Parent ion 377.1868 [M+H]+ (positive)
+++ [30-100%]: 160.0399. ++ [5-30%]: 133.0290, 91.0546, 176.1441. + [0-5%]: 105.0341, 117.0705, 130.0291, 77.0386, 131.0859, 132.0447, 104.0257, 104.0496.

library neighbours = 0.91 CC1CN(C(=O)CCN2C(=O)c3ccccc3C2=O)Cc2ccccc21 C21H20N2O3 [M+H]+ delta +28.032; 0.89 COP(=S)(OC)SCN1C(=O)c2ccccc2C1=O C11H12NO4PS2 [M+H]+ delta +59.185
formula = C23H24N2O3
name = 2-[3-(4-benzylpiperidin-1-yl)-3-oxopropyl]-2,3-dihydro-1H-isoindole-1,3-dione
smiles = O=C(CCN1C(=O)c2ccccc2C1=O)N1CCC(Cc2ccccc2)CC1
instrument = Bruker timsTOF Pro 2
collision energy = 60 eV
ccs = 197.6
